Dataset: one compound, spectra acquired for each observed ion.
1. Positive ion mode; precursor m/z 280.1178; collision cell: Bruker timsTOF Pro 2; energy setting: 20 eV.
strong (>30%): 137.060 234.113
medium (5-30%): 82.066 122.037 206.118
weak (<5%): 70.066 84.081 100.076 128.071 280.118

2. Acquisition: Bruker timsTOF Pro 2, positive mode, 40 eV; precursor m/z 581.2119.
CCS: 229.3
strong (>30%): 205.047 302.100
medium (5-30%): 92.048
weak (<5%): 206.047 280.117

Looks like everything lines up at 279.1105 from 280.1178 as [M+H]+, 279.1113 from 581.2119 as [2M+Na]+ neutral.
Molecular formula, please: C14H17NO5. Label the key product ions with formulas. from the [2M+Na]+ precursor, 302.100 C14H17NNaO5+, 206.047 C10H8NO4+, 92.048 C4H7NNa+. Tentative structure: COc1ccccc1OCC(=O)NC1(C(=O)O)CCC1.
